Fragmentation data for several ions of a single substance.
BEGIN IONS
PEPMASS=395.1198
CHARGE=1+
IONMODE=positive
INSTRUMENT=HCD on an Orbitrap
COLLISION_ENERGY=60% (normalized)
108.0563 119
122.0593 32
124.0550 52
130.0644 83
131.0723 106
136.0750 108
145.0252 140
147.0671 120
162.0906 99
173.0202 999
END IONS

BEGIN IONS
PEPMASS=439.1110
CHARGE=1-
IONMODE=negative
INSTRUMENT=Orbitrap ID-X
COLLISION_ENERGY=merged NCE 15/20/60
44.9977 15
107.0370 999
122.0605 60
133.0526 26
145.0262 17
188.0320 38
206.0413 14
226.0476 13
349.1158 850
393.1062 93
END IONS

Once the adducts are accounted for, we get 394.1125 from 395.1198 as [M+H]+, 394.1128 from 439.1110 as [M+HCOO]-.
FORMULA: C19H17F3N2O4
FRAGMENTS: from the [M+H]+ precursor, 147.0671 C9H9NO+, 145.0252 C7H4F3+, 136.0750 C8H10NO+, 131.0723 C9H9N+, 108.0563 C7H8O+
SMILES: COc1ccc(N2CC(CNC(=O)c3cccc(C(F)(F)F)c3)OC2=O)cc1
